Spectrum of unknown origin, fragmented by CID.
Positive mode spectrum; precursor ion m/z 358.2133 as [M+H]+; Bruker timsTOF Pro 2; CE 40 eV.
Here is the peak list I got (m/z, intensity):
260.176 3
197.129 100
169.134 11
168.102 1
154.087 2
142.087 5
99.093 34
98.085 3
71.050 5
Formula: C20H27N3O3
Smiles: O=C(CN1CCN(C(=O)C2CCCO2)CC1)N1CCc2ccccc2C1
